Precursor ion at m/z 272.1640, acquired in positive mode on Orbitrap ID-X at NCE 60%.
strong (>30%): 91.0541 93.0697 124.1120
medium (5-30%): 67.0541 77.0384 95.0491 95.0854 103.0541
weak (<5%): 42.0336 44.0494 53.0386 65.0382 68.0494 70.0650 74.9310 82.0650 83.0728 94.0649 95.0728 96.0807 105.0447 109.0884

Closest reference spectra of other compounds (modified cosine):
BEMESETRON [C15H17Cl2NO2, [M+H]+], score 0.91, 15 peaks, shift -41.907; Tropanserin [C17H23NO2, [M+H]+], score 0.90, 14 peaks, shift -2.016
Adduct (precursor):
[M+H]+
Neutral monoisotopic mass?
271.1572
Neutral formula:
C17H21NO2
What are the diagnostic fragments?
77.0384 = phenyl; 70.0650 = pyrrolinium (proline/pyrrolidine immonium)
Any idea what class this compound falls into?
Alkaloids and derivatives > Tropane alkaloids
Biosynthetic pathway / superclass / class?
Alkaloids / Ornithine alkaloids
What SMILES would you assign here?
C=C(C(=O)OC1CC2CCC(C1)N2C)c1ccccc1
Proposed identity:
Atropamine (Apoatropin)
